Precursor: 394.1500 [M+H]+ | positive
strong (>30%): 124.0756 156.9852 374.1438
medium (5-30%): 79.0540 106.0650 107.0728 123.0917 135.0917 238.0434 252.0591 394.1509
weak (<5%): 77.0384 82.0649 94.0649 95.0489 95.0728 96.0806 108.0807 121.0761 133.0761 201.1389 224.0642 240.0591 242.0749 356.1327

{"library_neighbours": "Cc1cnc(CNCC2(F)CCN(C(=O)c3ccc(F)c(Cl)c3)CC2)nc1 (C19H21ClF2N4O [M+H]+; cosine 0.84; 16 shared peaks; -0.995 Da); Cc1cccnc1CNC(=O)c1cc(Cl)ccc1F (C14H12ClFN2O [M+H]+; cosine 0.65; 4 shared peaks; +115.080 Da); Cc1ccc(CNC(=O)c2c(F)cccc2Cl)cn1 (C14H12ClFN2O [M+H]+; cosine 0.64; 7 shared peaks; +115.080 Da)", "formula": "C20H22ClF2N3O", "neutral_losses": "FH (hydrogen fluoride) to 374.1438", "rdbe": "10", "groups": "amide; secondary amine; benzene ring; pyridine; piperidine; aryl fluoride; aryl chloride", "smiles": "Cc1ccc(CNCC2(F)CCN(C(=O)c3ccc(F)c(Cl)c3)CC2)nc1", "name": "Befiradol", "instrument": "Orbitrap ID-X", "collision_energy": "merged NCE 20/30/60"}
